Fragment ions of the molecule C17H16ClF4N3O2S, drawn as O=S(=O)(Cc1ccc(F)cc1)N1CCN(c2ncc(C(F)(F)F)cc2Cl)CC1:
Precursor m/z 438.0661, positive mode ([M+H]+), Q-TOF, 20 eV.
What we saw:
[109.045,100] C7H6F+
[264.051,13] C10H10ClF3N3+
[354.099,6]
[374.105,34]
[438.066,13] C17H17ClF4N3O2S+
